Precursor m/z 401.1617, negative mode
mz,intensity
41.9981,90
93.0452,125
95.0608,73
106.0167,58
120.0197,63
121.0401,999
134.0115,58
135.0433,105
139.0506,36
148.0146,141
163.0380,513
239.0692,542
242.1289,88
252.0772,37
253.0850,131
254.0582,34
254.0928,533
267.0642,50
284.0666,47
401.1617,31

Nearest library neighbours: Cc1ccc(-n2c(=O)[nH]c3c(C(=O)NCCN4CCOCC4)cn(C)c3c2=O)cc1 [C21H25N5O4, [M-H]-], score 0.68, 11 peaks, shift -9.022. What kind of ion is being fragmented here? [M-H]-. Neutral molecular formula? C23H22N4O3. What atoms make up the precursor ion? C23H21N4O3-. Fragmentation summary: 254.0928 C14H12N3O2-; 163.0380 C7H5N3O2-; 135.0433 C6H5N3O-. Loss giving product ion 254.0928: C9H9NO. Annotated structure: CC(NC(=O)c1cn(C)c2c(=O)n(Cc3ccccc3)c(=O)[nH]c12)c1ccccc1. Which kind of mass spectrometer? Orbitrap ID-X. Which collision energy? NCE 60%.
